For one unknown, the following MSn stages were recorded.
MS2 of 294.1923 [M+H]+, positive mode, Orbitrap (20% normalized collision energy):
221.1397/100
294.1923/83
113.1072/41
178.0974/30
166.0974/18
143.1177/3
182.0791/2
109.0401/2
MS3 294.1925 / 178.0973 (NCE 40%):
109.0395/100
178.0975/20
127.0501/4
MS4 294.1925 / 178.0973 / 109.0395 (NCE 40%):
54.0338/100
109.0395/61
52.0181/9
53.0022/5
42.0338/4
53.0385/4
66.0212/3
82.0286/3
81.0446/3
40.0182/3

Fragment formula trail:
C14H24N5O2+, minus C5H12N2O gives C9H12N3O+, minus C4H7N gives C5H5N2O+
FORMULA: C14H23N5O2
SMILES: CCNC(=O)CN1CCCN(C(=O)c2ccnn2C)CC1
